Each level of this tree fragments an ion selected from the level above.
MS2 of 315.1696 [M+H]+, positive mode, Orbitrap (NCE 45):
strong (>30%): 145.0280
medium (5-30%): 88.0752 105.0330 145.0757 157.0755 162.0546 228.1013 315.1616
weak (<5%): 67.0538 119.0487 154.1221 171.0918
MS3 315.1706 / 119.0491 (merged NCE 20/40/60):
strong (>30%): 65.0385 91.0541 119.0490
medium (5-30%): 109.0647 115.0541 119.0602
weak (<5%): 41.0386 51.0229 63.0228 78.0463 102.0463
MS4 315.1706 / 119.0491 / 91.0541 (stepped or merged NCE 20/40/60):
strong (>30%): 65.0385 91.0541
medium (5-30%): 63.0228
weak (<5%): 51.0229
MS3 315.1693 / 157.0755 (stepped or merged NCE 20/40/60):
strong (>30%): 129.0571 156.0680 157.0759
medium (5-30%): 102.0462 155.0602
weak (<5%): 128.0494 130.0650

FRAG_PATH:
C18H23N2O3+, minus C8H14O3 gives C10H9N2+
Question: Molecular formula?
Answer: C18H22N2O3
Question: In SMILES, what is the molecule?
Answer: N(CC(c1ccc(C)cc1)N1CCOCC1)C(=O)c1ccco1
Question: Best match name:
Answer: N-(2-morpholino-2-(p-tolyl)ethyl)furan-2-carboxamide
